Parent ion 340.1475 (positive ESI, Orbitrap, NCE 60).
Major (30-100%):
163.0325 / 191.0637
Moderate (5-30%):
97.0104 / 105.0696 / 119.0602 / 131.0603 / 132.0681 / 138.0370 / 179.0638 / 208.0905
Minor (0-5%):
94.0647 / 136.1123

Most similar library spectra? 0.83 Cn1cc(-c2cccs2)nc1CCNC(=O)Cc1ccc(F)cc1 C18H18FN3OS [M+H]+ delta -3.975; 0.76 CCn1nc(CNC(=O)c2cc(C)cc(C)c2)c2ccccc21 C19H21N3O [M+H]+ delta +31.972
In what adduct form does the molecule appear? [M+H]+
Formulas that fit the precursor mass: C9H19F2N9OS (+0.3 ppm), C11H22F5N3OS (-0.4 ppm), C17H23FNO3P (+0.8 ppm), C19H21N3OS (-0.9 ppm), C13H20F3N3O4 (-1.1 ppm); 24 CHNOPSFCl formulas within 5 ppm
Top-ranked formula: C19H21N3OS
Assign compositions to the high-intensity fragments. 208.0905 C10H14N3S+; 191.0637 C10H11N2S+; 179.0638 C9H11N2S+; 163.0325 C8H7N2S+; 105.0696 C8H9+
Top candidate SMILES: Cn1cc(-c2cccs2)nc1CCNC(=O)CCc1ccccc1
